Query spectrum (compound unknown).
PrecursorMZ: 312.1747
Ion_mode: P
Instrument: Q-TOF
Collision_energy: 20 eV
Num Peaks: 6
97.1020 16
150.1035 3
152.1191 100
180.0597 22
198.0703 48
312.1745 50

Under [M+H]+, neutral M equals 312.1747 - 1.0073 = 311.1674 Da.
Filtering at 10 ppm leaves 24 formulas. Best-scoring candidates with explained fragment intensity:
C12H26FN3O3S -1.5 ppm, 100%
C15H25N3O2S +2.2 ppm, 100%
C10H20F3N7O -2.3 ppm, 100%
C12H23F2N3O4 +5.7 ppm, 100%
Tie-break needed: C15H25N3O2S = C10H20F3N7O on fragment coverage. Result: C15H25N3O2S (+2.2 ppm, RDBE 5).
Subformula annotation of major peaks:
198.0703 C8H12N3OS+, loss of C7H14O
180.0597 C8H10N3S+, loss of C7H16O2
152.1191 C8H14N3+, loss of C7H12O2S
150.1035 C8H12N3+, loss of C7H14O2S
97.1020 C7H13+, loss of C8H13N3O2S
Substructures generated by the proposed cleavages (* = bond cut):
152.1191 *N1CCCC(c2ccn[nH]2)C1
150.1035 *N1CCCC(c2ccn[nH]2)C1
97.1020 *CC1(C)CC(C)C1
Result: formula C15H25N3O2S, SMILES CC1CC(C)(CS(=O)(=O)N2CCCC(c3ccn[nH]3)C2)C1
Stereochemistry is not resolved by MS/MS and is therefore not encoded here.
